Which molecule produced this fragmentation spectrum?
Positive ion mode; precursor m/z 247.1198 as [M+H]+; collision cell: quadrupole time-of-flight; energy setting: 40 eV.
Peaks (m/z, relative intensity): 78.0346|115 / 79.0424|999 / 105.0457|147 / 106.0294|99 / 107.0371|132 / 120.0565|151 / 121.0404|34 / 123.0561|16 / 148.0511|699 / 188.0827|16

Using [M+H]+, the arithmetic 247.1198 - 1.0073 gives 246.1125 Da for M.
Neutral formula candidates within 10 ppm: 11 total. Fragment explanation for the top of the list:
C10H19N2O3P -3.3 ppm, 94%
C12H14N4O2 +3.4 ppm, 100%
C11H19ClN2O2 -4.0 ppm, 89%
C7H15ClN8 +6.9 ppm, 94%
Scoring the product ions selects C12H14N4O2 (mass error +3.4 ppm, RDBE 8).
Reading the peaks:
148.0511 C7H6N3O+, loss of C5H9NO
120.0565 C6H6N3+, loss of C6H9NO2
79.0424 C5H5N+, loss of C7H10N3O2
78.0346 C5H4N+, loss of C7H11N3O2
Cleavage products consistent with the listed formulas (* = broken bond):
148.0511 *c1noc(-c2ccncc2)n1
79.0424 *c1ccncc1
78.0346 *c1ccncc1
Name: N-{2-[5-(pyridin-4-yl)-1,2,4-oxadiazol-3-yl]propan-2-yl}acetamide; Formula: C12H14N4O2; SMILES: CC(=O)NC(C)(C)c1noc(-c2ccncc2)n1
